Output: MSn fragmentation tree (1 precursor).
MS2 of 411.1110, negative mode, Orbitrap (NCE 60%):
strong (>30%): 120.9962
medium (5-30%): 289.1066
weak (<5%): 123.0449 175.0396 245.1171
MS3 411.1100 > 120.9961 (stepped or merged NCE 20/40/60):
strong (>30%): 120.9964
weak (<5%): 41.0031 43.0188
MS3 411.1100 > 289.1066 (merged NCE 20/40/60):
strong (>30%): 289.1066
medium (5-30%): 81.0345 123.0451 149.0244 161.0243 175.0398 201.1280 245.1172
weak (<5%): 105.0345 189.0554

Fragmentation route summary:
C19H23O8S- -(C16H18O5)-> C3H5O3S-
C19H23O8S- -(C3H6O3S)-> C16H17O5-
Adduct	[M-H]-
Formula	C19H24O8S
Class	Macrolides and analogues
Smiles	CC1CCCC(SCC(O)C(=O)O)CC(=O)c2c(O)cc(O)cc2CC(=O)O1
Name	Sumalarin C
